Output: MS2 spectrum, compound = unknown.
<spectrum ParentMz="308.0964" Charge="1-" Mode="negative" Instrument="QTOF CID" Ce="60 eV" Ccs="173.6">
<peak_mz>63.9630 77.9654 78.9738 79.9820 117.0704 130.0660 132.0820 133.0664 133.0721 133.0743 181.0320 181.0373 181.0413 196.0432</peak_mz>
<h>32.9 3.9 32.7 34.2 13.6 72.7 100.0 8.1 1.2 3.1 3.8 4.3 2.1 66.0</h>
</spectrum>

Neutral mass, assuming [M-H]-: 308.0964 + 1.0073 = 309.1037 Da.
Elemental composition C15H19NO4S (+0.6 ppm, RDBE 7), picked from 42 formulas within 10 ppm.
Proposed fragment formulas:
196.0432 C9H10NO2S-, loss of C6H8O2
181.0320 C9H9O2S-, loss of C6H9NO2
117.0704 C9H9-, loss of C6H9NO4S
79.9820 H2NO2S-, loss of C15H16O2
78.9738 HNO2S-, loss of C15H17O2
77.9654 NO2S-, loss of C15H18O2
63.9630 O2S-, loss of C15H18NO2
Putative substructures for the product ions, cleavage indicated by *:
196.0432 *NS(=O)(=O)c1ccc2c(c1)CCC2
181.0320 *S(=O)(=O)c1ccc2c(c1)CCC2
117.0704 *c1ccc2c(c1)CCC2
79.9820 *NS(*)(=O)=O
Candidate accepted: c12ccc(S(=O)(=O)NC(C)(C(=O)O)C3CC3)cc1CCC2, C15H19NO4S.
